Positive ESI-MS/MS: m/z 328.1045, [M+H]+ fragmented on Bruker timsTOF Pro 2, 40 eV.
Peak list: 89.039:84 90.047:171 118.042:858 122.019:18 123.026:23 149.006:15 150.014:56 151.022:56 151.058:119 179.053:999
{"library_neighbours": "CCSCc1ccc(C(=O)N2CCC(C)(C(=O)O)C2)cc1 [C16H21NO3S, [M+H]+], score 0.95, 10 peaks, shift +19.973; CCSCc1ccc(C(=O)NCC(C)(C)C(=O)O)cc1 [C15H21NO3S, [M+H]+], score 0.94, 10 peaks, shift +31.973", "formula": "C15H21NO3S2", "smiles": "CCSCc1ccc(C(=O)N2CCCS(=O)(=O)CC2)cc1"}
